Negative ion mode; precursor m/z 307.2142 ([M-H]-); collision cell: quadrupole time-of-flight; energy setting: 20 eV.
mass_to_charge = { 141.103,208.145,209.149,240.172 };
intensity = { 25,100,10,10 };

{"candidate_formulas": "C16H28N4O2 (+0.8 ppm), C13H29FN4O3 (-2.9 ppm), C14H33N2O3P (-4.6 ppm); 11 CHNOPSFCl formulas within 10 ppm", "formula": "C16H28N4O2", "precursor_ion": "C16H27N4O2-", "fragments": "240.172 C12H22N3O2-; 208.145 C11H18N3O-; 141.103 C7H13N2O-", "smiles": "N(CC(C)C)C(=O)N1CCCC(CC(=O)NCC(C)C#N)C1", "name": "3-{[(2-cyano-2-methylethyl)carbamoyl]methyl}-N-(2-methylpropyl)piperidine-1-carboxamide"}
